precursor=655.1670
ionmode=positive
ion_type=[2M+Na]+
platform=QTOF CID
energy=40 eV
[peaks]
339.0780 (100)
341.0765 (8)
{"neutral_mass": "316.0882", "formula": "C16H16N2O3S"}
